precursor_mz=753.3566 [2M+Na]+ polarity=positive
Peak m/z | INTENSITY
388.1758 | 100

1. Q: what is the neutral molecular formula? C20H23N5O2
2. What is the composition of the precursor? C40H46N10NaO4+
3. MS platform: Bruker timsTOF Pro 2
4. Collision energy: 40 eV
5. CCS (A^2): 274.7
